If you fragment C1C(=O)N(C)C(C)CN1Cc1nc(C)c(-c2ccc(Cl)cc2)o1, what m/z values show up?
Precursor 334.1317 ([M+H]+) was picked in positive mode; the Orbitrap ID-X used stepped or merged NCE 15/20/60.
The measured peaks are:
- small peaks: 113.1070
- mid-size peaks: 102.0461
- big peaks: 137.0150 206.0369
